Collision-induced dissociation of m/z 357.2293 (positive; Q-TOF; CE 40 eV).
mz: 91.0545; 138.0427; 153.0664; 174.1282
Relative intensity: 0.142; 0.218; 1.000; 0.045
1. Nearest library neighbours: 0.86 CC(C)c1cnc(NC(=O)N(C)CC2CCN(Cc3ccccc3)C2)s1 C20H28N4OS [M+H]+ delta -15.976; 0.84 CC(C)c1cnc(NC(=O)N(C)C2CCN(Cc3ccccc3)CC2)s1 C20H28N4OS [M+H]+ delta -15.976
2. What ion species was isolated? [M+H]+
3. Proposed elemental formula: C20H28N4O2
4. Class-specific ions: 91.0545 = benzyl/tropylium
5. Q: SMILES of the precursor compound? COc1c(C(=O)N(C)C2CCN(Cc3ccccc3)CC2)c(C)nn1C
